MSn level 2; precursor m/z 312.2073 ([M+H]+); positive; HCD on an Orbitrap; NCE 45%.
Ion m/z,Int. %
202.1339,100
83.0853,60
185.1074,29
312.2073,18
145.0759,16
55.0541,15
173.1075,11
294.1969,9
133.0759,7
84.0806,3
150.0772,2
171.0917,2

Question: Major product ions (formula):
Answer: 202.1339 C12H16N3+, 185.1074 C12H13N2+, 83.0853 C6H11+
Question: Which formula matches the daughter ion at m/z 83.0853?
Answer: C6H11+
Question: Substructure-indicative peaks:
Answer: 84.0806 = tetrahydropyridinium (piperidine type)
Question: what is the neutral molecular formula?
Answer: C19H25N3O
Question: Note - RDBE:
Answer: 9
Question: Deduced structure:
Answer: O=C(C1CCCCC1)N1CCCC(c2nc3ccccc3[nH]2)C1
